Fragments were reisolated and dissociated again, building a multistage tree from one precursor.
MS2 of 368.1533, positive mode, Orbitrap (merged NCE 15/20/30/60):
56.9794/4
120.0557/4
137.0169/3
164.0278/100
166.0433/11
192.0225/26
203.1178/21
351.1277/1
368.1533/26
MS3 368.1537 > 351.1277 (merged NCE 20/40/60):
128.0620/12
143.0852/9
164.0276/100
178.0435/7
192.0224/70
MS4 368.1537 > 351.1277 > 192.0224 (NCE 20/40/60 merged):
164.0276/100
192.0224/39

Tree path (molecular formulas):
C19H22N5OS+ -(H3N)-> C19H19N4OS+ -(C11H13N)-> C8H6N3OS+
adduct: [M+H]+
formula: C19H21N5OS
smiles: Cn1cc(-c2ncc(C(=O)N3CC(CN)C(c4ccccc4)C3)s2)cn1
name: 1-[(3R,4R)-1-[2-(1-methyl-1H-pyrazol-4-yl)-1,3-thiazole-5-carbonyl]-4-phenylpyrrolidin-3-yl]methanamine
